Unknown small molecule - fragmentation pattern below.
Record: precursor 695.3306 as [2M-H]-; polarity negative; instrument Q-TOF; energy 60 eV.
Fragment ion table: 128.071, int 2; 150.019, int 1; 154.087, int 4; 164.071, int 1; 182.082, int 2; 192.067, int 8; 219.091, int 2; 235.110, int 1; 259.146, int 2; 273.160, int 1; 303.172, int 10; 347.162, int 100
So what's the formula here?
C18H24N2O5
Compound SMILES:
CC(C(=O)Nc1ccc2c(c1)OCCCO2)N1CCC(C(=O)O)CC1
